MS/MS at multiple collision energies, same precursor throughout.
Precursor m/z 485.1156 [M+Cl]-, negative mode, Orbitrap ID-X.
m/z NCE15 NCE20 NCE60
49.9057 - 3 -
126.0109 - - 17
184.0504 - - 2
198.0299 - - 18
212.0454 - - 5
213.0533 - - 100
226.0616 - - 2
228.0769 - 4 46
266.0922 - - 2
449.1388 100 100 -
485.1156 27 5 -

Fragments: 449.1388 C24H22ClN4O3-, 228.0769 C12H10N3O2-
Formula: C24H23ClN4O3
Name: N-(3-CHLOROPHENYL)-1-(3-CYANO-6,7-DIMETHOXYQUINOLIN-4-YL)PIPERIDINE-4-CARBOXAMIDE
Smiles: COc1cc2ncc(C#N)c(N3CCC(C(=O)Nc4cccc(Cl)c4)CC3)c2cc1OC
